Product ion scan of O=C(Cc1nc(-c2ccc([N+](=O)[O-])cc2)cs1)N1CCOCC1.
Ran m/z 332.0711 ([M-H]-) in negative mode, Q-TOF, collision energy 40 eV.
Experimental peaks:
major (30-100%) | 245.0018 [C11H5N2O3S-],219.0234 [C10H7N2O2S-]
moderate (5-30%) | 177.9968 [C8H4NO2S-],65.9992 [C3NO-],173.0305 [C10H7NS-],70.9978,243.1030,189.0221
minor (0-5%) | 222.0825
Collision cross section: 181.2
